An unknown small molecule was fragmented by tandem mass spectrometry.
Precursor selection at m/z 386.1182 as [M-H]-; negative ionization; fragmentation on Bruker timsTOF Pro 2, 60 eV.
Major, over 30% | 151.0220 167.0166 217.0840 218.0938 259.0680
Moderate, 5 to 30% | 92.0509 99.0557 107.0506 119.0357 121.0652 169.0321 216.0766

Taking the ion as [M-H]-, the neutral mass is 386.1182 + 1.0073 = 387.1255 Da.
Accurate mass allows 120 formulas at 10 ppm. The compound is C19H21N3O4S (+0.5 ppm, 11 rings plus double bonds).
Identify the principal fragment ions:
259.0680 C14H13NO2S-, loss of C5H7N2O2
218.0938 C11H12N3O2-, loss of C8H8O2S
216.0766 C11H10N3O2-, loss of C8H10O2S
167.0166 C8H7O2S-, loss of C11H13N3O2
151.0220 C8H7OS-, loss of C11H13N3O3
99.0557 C4H7N2O-, loss of C15H13NO3S
92.0509 C6H6N-, loss of C13H14N2O4S
Cleavage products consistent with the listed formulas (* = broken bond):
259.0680 *c1ccc(NS(=O)(=O)c2cc(C)ccc2C)cc1
218.0938 *Nc1ccc(C(=O)N2CCNC(=O)C2)cc1
216.0766 *Nc1ccc(C(=O)N2CCNC(=O)C2)cc1
167.0166 *S(=O)(=O)c1cc(C)ccc1C
In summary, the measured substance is Cc1ccc(C)c(S(=O)(=O)Nc2ccc(C(=O)N3CCNC(=O)C3)cc2)c1, of composition C19H21N3O4S.
